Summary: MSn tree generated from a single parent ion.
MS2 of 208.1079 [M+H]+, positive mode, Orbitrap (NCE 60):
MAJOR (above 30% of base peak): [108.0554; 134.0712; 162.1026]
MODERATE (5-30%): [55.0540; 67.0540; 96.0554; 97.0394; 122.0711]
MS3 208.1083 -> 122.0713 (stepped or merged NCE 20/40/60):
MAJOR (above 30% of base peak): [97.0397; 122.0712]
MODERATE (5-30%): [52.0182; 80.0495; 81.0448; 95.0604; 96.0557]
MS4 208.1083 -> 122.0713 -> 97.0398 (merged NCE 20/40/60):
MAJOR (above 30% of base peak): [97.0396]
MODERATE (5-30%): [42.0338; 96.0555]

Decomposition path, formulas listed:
C10H14N3O2+ -(C4H6O2)-> C6H8N3+
Formula	C10H13N3O2
Smiles	O=C(O)C1CCCN(c2ncccn2)C1
